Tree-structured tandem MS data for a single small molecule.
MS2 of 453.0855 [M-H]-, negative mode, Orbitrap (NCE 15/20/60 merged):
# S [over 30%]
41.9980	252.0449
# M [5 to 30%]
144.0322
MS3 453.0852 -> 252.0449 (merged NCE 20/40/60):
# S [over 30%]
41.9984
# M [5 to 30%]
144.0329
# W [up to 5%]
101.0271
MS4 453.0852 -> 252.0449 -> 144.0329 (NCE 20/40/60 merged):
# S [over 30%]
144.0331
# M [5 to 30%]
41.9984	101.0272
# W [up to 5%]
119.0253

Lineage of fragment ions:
C19H16F3N4O4S- -(C9H6F3NO)-> C10H10N3O3S- -(C2H6NO2S)-> C8H4N2O-
Q: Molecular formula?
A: C19H17F3N4O4S
Q: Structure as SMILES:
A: CN(C)S(=O)(=O)c1ccc(-c2nnc(C(=O)NCc3ccc(C(F)(F)F)cc3)o2)cc1
Q: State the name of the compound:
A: 5-[4-(DIMETHYLSULFAMOYL)PHENYL]-N-{[4-(TRIFLUOROMETHYL)PHENYL]METHYL}-1,3,4-OXADIAZOLE-2-CARBOXAMIDE
